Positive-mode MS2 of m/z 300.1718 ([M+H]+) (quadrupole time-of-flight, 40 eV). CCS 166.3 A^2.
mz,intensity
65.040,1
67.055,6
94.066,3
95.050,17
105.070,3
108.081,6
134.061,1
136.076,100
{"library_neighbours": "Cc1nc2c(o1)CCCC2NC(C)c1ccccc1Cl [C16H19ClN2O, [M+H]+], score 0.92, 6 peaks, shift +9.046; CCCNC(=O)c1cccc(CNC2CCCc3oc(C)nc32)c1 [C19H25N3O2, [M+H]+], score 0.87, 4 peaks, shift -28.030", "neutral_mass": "299.1634", "candidate_formulas": "C14H22FN3O3 (0.0 ppm), C11H27Cl2N5 (+0.6 ppm), C12H24F3N3S (+0.7 ppm), C11H23F2N3O4 (-3.8 ppm), C17H21N3O2 (+3.8 ppm); 22 CHNOPSFCl formulas within 10 ppm", "formula": "C17H21N3O2", "groups": "amide, secondary amine, benzene ring", "name": "2-(4-{[(2-methyl-4,5,6,7-tetrahydro-1,3-benzoxazol-4-yl)amino]methyl}phenyl)acetamide", "smiles": "Cc1nc2c(o1)CCCC2NCc1ccc(CC(N)=O)cc1"}
